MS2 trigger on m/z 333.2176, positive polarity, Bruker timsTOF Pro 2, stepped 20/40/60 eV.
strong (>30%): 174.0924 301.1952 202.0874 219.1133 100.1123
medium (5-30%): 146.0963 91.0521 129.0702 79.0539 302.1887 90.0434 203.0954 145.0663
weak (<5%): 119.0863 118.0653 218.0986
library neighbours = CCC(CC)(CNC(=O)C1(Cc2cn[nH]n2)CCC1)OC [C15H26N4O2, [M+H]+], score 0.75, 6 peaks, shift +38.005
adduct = [M+H]+
formula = C19H28N2O3
fragments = 301.1952 C18H25N2O2+, 219.1133 C12H15N2O2+, 202.0874 C12H12NO2+, 174.0924 C11H12NO+, 146.0963 C10H12N+, 129.0702 C10H9+, 100.1123 C6H14N+, 79.0539 C6H7+
rdbe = 7
smiles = CCC(CC)(CNC(=O)Cc1cccc(N2CCCC2=O)c1)OC
